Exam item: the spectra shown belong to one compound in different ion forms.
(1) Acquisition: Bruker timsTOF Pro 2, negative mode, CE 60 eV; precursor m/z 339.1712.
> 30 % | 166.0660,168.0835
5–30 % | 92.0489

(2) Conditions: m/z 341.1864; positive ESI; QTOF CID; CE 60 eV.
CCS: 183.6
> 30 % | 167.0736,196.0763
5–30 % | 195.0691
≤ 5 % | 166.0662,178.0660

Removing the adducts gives 340.1785 from 339.1712 as [M-H]-, 340.1791 from 341.1864 as [M+H]+.
1. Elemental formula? C20H24N2O3
2. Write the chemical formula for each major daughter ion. from the [M+H]+ precursor, 196.0763 C13H10NO+; 195.0691 C13H9NO+; 178.0660 C13H8N+; 167.0736 C12H9N+; 166.0662 C12H8N+
3. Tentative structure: O=C(NCC1(CCO)CCOC1)c1ccccc1Nc1ccccc1
